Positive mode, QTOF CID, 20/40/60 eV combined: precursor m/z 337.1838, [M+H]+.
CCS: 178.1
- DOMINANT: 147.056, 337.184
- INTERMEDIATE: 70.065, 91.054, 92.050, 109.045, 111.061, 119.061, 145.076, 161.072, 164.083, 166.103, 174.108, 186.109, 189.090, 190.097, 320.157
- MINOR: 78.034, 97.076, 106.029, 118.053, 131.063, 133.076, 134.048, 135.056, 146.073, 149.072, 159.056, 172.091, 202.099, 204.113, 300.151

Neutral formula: C17H22F2N4O
Proposed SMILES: NC(=O)c1cccnc1N1CCN(CC2CC3C(C2)C3(F)F)CC1
